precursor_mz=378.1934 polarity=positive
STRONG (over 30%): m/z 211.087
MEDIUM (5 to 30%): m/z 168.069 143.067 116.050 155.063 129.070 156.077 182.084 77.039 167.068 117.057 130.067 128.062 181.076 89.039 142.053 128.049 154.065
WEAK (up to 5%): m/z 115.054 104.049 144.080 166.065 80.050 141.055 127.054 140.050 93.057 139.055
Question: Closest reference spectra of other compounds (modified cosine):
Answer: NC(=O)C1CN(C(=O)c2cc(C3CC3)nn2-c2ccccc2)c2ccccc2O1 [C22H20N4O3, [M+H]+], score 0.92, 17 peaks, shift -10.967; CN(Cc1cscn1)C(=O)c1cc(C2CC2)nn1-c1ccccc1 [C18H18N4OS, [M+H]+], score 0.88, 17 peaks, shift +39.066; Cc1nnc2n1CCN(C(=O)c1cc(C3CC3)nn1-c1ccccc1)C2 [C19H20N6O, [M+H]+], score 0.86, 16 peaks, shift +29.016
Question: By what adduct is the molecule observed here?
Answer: [M+H]+
Question: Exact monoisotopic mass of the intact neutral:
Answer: 377.1852
Question: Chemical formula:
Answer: C21H23N5O2
Question: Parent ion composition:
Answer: C21H24N5O2+
Question: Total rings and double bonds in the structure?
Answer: 13
Question: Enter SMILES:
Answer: Cc1noc(C2CCCN(C(=O)c3cc(C4CC4)nn3-c3ccccc3)C2)n1
Question: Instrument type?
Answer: Bruker timsTOF Pro 2
Question: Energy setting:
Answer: 60 eV
Question: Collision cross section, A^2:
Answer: 190.4
